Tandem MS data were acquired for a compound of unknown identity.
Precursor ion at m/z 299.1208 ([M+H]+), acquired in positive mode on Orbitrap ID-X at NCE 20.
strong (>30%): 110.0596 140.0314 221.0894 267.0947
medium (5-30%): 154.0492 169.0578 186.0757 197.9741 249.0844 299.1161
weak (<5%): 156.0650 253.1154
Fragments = 267.0947 C10H14F3N2O3+, 249.0844 C10H12F3N2O2+, 221.0894 C9H12F3N2O+, 186.0757 C8H12NO4+, 169.0578 C5H8F3N2O+, 154.0492 C7H8NO3+, 140.0314 C4H5F3NO+, 110.0596 C6H8NO+
Formula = C11H17F3N2O4
Groups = carboxylic acid, methoxy, urea, piperidine, trifluoromethyl
Smiles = COC1(C(=O)O)CCN(C(=O)N(C)CC(F)(F)F)CC1
